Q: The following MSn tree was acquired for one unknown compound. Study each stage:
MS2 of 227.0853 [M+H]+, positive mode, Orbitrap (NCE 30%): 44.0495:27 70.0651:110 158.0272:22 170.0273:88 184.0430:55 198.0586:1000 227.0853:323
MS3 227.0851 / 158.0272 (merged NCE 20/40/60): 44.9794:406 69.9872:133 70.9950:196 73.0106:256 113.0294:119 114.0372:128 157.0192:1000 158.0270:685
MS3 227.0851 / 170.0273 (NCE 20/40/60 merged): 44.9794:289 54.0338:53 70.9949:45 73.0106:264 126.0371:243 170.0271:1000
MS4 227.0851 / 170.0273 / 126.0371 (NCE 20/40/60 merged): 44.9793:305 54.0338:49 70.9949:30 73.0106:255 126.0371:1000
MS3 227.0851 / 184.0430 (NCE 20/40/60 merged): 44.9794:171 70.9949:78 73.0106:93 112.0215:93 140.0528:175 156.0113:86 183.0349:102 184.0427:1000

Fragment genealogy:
C10H15N2O2S+, minus C4H7N gives C6H8NO2S+
C10H15N2O2S+, minus C3H7N gives C7H8NO2S+, minus CO2 gives C6H8NS+
C10H15N2O2S+, minus C2H5N gives C8H10NO2S+
What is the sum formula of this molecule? C10H14N2O2S
Structure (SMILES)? C1CCNCC1c1nc(C)c(C(=O)O)s1
